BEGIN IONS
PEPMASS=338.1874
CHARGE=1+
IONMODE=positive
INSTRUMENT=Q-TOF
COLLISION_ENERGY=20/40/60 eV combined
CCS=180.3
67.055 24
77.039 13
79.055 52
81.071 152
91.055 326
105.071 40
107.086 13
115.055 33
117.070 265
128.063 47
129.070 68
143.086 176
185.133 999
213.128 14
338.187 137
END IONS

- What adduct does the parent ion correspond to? [M+H]+
- Neutral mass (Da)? 337.1790
- Can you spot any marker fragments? 91.055 = benzyl/tropylium
- Which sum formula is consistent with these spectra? C20H23N3O2
- SMILES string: Cn1ccc(NC(=O)C2(Cc3ccccc3)CC3CCC2C3)nc1=O
